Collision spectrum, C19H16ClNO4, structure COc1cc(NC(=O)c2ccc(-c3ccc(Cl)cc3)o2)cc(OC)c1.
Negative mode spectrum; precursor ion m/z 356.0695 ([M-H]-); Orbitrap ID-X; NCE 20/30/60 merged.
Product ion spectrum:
strong (>30%): 356.068 177.011
medium (5-30%): 135.000 41.003
weak (<5%): 292.089 221.000 178.051
